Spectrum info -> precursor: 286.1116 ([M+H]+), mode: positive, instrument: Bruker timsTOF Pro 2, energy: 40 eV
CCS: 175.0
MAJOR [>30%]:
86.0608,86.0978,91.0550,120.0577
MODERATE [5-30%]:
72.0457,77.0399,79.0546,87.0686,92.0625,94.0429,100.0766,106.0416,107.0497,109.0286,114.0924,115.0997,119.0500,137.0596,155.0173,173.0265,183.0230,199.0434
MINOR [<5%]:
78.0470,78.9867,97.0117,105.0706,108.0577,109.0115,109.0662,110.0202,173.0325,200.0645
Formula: C13H19NO4S
Smiles: CCCNC(=O)C(C)Oc1ccc(S(C)(=O)=O)cc1
Name: 2-(4-methanesulfonylphenoxy)-N-propylpropanamide
